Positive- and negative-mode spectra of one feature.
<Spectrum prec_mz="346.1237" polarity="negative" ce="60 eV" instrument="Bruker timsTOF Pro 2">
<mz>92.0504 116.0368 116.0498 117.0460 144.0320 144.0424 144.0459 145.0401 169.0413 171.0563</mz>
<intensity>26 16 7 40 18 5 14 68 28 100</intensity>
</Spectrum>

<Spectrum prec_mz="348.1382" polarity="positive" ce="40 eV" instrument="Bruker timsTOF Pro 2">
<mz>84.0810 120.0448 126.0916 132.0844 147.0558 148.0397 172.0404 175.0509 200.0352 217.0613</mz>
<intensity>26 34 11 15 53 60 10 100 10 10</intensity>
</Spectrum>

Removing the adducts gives 347.1310 from 346.1237 as [M-H]-; 347.1309 from 348.1382 as [M+H]+.
formula	C17H21N3O3S
fragments	from the [M+H]+ precursor, 175.0509 C9H7N2O2+, 148.0397 C8H6NO2+, 147.0558 C8H7N2O+, 120.0448 C7H6NO+, 84.0810 C5H10N+
smiles	N1C(=O)c2ccccc2NC(=O)C1CC(=O)N1CCC(SC)CC1
